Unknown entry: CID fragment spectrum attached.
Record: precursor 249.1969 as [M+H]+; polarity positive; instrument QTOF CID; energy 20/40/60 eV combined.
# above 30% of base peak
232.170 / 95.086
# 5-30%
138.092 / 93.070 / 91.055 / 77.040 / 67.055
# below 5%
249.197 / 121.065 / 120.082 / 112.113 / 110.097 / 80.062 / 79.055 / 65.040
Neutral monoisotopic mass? 248.1889. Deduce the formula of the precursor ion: C15H25N2O+. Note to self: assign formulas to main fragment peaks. 232.170 C15H22NO+, 138.092 C8H12NO+, 95.086 C7H11+. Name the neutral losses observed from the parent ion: H3N (ammonia) to 232.170. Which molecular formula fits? C15H24N2O. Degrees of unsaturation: 5. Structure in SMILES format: NC1CC2CC(C(=O)NC3CCC=CCC3)CC12.
